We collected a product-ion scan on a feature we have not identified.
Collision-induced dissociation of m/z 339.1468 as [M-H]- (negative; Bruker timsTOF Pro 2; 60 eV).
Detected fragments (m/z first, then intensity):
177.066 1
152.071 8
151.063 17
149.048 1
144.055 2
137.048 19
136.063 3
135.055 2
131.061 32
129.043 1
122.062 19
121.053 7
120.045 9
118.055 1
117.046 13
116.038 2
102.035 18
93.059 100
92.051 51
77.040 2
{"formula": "C18H20N4O3", "smiles": "COC(=O)c1c(C)[nH]c(C(=O)NCc2nc3ccccc3n2C)c1C"}
